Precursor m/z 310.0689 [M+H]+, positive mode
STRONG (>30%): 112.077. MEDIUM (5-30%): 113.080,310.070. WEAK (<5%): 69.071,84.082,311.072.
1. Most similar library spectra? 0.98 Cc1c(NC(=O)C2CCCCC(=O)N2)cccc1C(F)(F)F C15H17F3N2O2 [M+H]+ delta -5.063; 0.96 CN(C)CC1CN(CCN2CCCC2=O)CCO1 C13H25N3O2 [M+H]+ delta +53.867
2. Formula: C13H15N3O2S2
3. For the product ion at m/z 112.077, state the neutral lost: C7H6N2OS2
4. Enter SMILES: Cn1c(SCCC2CCNC2=O)nc2ccsc2c1=O
5. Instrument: Bruker timsTOF Pro 2
6. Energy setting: stepped 20/40/60 eV
